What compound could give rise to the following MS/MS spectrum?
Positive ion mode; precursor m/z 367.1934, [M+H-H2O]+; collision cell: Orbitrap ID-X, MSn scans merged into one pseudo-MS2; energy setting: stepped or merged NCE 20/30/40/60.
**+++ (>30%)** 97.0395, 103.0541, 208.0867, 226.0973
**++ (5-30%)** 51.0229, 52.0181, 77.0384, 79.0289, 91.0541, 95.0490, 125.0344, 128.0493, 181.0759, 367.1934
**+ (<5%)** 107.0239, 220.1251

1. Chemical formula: C19H25BN4O4
2. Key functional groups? amide, benzene ring
3. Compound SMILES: CC(C)CC(NC(=O)C(Cc1ccccc1)NC(=O)c1cnccn1)B(O)O
4. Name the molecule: Bortezomib
